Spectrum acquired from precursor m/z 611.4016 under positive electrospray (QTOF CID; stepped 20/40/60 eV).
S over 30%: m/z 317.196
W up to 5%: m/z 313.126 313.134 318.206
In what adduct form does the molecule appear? [2M+Na]+. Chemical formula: C15H26N4O2. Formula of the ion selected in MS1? C30H52N8NaO4+. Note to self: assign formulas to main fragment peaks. 317.196 C15H26N4NaO2+.
